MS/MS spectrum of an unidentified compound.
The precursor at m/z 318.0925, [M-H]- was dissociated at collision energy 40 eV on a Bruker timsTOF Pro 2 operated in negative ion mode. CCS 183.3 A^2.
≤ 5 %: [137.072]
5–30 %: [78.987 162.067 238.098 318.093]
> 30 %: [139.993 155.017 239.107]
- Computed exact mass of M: 319.0991
- Which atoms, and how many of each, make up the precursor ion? C15H16N3O3S-
- Best-fit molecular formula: C15H17N3O3S
- Which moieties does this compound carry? amide, benzene ring, pyrimidine
- Proposed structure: CCc1cc(NC(=O)c2ccc(S(C)(=O)=O)cc2)nc(C)n1
- Proper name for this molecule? N-(6-ethyl-2-methylpyrimidin-4-yl)-4-methanesulfonylbenzamide
